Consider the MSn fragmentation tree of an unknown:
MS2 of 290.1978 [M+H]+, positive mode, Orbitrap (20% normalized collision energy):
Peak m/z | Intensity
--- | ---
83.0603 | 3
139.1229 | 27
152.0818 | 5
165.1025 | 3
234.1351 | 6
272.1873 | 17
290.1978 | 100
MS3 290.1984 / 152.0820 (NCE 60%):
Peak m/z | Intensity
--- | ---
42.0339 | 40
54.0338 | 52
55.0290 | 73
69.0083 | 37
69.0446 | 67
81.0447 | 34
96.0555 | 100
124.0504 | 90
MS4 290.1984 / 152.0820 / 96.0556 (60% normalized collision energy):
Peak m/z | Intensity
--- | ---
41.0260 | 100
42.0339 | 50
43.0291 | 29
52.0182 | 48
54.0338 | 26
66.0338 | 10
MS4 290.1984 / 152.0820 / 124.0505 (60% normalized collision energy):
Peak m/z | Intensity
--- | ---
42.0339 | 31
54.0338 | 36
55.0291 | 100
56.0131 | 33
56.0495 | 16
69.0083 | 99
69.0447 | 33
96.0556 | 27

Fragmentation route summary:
C15H24N5O+, minus C8H14N2 gives C7H10N3O+, minus C3H4O gives C4H6N3+
C15H24N5O+, minus C8H14N2 gives C7H10N3O+, minus C2H4 gives C5H6N3O+
formula: C15H23N5O
smiles: CCc1[nH]nc(NC(=O)c2cc(C(C)(C)C)nn2C)c1C
